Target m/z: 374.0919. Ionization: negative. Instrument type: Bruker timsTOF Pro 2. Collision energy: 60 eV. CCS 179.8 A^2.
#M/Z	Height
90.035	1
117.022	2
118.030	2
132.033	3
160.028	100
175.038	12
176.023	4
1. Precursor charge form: [M-H]-
2. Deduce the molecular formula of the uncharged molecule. C16H17N5O4S
3. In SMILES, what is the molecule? Cn1ccnc1C(NS(=O)(=O)c1ccc2[nH]c(=O)[nH]c(=O)c2c1)C1CC1
4. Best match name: N-[cyclopropyl(1-methyl-1H-imidazol-2-yl)methyl]-2,4-dioxo-1,2,3,4-tetrahydroquinazoline-6-sulfonamide
